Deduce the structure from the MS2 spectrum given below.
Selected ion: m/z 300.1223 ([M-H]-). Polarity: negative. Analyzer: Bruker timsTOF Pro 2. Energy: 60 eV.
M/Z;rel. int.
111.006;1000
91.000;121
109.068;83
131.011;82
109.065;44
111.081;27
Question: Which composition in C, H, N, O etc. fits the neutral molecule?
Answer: C15H18F3NO2
Question: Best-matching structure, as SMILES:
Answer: CC1(CNC(=O)c2c(F)cc(F)cc2F)CCCCC1O
Question: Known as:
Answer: 2,4,6-trifluoro-N-[(2-hydroxy-1-methylcyclohexyl)methyl]benzamide
